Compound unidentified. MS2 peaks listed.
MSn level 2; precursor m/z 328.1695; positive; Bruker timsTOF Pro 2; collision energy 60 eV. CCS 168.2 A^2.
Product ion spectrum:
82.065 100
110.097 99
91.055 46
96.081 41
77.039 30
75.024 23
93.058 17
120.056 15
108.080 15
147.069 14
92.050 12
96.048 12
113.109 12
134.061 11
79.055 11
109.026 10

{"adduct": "[M+H]+", "formula": "C15H25N3O3S", "smiles": "CN1CCN(CCOc2ccc(S(N)(=O)=O)cc2)CC1(C)C"}
